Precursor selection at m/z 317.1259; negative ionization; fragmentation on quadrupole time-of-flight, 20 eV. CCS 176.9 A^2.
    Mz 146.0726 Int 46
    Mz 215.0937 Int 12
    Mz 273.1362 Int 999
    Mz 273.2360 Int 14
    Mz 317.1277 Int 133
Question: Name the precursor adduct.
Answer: [M-H]-
Question: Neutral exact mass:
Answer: 318.1328
Question: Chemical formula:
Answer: C15H18N4O4
Question: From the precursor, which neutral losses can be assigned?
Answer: CO2 (carbon dioxide) to 273.1362
Question: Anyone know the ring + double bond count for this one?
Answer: 9
Question: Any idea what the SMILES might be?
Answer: Cc1cc(C(=O)N2CCOCC2CC(=O)O)c2cnn(C)c2n1
